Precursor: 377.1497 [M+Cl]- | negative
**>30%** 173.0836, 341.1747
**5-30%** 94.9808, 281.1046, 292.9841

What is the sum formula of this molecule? C17H22N6O2. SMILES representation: CC(CN1CCCC1=O)NC(=O)Nc1cccc(-c2n[nH]c(C)n2)c1. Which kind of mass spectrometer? Orbitrap ID-X. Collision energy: 20% (normalized).
